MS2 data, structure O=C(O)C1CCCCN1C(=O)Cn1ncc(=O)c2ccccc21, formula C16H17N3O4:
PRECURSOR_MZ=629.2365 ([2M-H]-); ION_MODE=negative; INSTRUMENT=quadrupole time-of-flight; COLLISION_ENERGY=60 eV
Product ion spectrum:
strong (>30%): 128.0716 145.0403 270.1238 314.1147
medium (5-30%): 102.0338 117.0474 157.0412 158.0236 185.0384 212.1222 242.1207 242.1311
weak (<5%): 130.0536
CCS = 244.8
